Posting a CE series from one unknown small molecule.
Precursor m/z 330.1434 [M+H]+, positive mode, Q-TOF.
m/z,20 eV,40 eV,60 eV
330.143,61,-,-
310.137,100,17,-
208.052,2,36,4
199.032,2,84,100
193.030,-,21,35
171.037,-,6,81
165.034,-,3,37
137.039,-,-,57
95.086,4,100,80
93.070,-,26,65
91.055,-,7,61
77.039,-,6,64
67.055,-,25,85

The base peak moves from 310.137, C15H18F2N3O2+, at the lowest energy to 199.032, C8H5F2N2O2+, at the highest.
{"formula": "C15H18F3N3O2", "smiles": "COc1ccc(NC(=O)N2CCC(C3CC3)C2)c(C(F)(F)F)n1", "name": "3-cyclopropyl-N-[6-methoxy-2-(trifluoromethyl)pyridin-3-yl]pyrrolidine-1-carboxamide"}
